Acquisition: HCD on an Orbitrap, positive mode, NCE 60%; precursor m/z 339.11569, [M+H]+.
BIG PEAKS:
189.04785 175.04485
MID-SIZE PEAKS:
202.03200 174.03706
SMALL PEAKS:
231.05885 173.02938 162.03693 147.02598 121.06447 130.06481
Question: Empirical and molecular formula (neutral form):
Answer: C19H18N2O2S
Question: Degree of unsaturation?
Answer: 12
Question: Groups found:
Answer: amide, benzene ring, pyridine, thiophene
Question: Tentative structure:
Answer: Cc1ccccc1OCC(=O)NCc1cncc(-c2ccsc2)c1
